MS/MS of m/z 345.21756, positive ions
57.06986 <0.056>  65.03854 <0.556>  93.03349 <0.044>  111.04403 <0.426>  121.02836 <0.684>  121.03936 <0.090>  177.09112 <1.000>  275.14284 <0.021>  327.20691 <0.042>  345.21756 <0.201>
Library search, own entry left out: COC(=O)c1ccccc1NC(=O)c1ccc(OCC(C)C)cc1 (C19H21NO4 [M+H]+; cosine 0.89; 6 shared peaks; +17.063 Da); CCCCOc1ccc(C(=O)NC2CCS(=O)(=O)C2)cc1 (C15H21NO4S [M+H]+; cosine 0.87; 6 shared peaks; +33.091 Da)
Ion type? [M+H]+
What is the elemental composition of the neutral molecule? C20H28N2O3
Which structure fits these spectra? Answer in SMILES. CC(C)COc1cccc(C(=O)N2CCCCC2C2CNC(=O)C2)c1
Which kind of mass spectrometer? Orbitrap ID-X, MSn scans merged into one pseudo-MS2
Energy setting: stepped or merged NCE 15/20/30/40/60
